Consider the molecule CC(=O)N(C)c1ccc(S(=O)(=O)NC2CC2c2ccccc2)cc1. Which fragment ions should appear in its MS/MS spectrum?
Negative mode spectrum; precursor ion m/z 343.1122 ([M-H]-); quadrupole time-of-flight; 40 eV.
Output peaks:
x = 263.119 relInt = 2 | x = 227.049 relInt = 3 | x = 212.039 relInt = 23 | x = 164.071 relInt = 6 | x = 148.077 relInt = 100 | x = 64.970 relInt = 2
